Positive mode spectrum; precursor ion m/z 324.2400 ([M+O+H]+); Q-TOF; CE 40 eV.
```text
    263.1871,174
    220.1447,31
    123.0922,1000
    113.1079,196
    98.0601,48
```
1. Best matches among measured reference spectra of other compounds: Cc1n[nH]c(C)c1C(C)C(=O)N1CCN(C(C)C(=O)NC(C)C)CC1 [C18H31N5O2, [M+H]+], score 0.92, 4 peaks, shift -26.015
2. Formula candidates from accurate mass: C16H29N5O (+1.9 ppm), C14H34N3O2P (-3.4 ppm), C13H33N5OS (-9.0 ppm); 6 CHNOPSFCl formulas within 10 ppm
3. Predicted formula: C16H29N5O
4. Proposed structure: C(CN(C)C)N1CCN(C(=O)C(C)c2c(C)n[nH]c2C)CC1
